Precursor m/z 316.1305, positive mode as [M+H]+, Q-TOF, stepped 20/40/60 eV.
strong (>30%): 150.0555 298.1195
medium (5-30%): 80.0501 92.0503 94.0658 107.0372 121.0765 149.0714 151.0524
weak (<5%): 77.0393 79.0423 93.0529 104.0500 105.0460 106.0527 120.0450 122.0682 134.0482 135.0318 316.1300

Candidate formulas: C12H24F2NO2PS (-0.4 ppm), C16H17N3O4 (+4.2 ppm), C14H19F2N3OS (+4.9 ppm), C12H23ClFNO5 (-5.3 ppm), C13H18F5NO2 (-8.1 ppm); 43 CHNOPSFCl formulas within 10 ppm
Formula: C16H17N3O4
Formula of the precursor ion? C16H18N3O4+
Fragment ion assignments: 298.1195 C16H16N3O3+, 150.0555 C8H8NO2+, 149.0714 C8H9N2O+, 121.0765 C7H9N2+, 94.0658 C6H8N+
RDBE: 10
Translate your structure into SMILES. COc1cc(NC(=O)C2CC2c2cnn(C)c2)ccc1C(=O)O
